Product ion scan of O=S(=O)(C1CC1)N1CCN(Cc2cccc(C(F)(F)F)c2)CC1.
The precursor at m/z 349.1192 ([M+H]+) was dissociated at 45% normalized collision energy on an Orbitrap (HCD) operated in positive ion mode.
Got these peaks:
| mass/charge | INTENSITY | Annotation |
| --- | --- | --- |
| 83.0601 | 21 | C4H7N2+ |
| 84.0679 | 11 | C4H8N2+ |
| 159.0414 | 100 | C8H6F3+ |
| 172.0497 | 2 | C9H7F3+ |
| 188.0677 | 3 | C9H9F3N+ |
| 202.0837 | 63 | C10H11F3N+ |
| 243.1107 | 2 | C12H14F3N2+ |
| 349.1189 | 3 | C15H20F3N2O2S+ |
